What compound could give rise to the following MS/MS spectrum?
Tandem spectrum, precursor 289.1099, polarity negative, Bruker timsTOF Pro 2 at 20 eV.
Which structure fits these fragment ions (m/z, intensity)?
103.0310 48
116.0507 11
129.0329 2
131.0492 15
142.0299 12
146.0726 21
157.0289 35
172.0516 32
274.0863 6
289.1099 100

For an [M-H]- ion, the uncharged species has mass 289.1099 + 1.0073 = 290.1172 Da.
Searched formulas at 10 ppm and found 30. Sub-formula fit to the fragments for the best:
C9H16ClFN8 +0.4 ppm, 100%
C17H14N4O +1.4 ppm, 100%
C14H15FN4O2 -2.5 ppm, 100%
Rather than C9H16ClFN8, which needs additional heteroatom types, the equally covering C17H14N4O is selected (+1.4 ppm, RDBE 13).
Peak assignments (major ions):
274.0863 C16H10N4O-, loss of a methyl radical (CH3)
172.0516 C9H6N3O-, loss of C8H7N
157.0289 C8H3N3O-, loss of C9H10N
146.0726 C8H8N3-, loss of C9H5NO
142.0299 C9H4NO-, loss of C8H9N3
116.0507 C8H6N-, loss of C9H7N3O
103.0310 C6H3N2-, loss of C11H10N2O
We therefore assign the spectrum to C#Cc1cccc(NC(=O)CN(C)c2ccc(C#N)nc2)c1, a compound of formula C17H14N4O.
